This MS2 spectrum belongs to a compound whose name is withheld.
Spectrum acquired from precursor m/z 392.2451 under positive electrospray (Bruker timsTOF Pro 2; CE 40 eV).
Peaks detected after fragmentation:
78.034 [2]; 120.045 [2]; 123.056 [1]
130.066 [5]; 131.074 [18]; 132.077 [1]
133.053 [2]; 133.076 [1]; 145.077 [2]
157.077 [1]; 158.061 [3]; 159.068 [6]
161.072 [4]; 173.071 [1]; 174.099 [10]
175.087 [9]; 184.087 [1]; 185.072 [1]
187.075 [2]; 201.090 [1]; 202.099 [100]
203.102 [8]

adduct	[M+H]+
formula	C23H29N5O
groups	tertiary amine; aniline nitrogen; benzene ring; pyridine; piperazine; pyrazole
smiles	C(c1c(C)nn(C)c1Oc1cccnc1)N1CCN(c2cccc(C)c2C)CC1
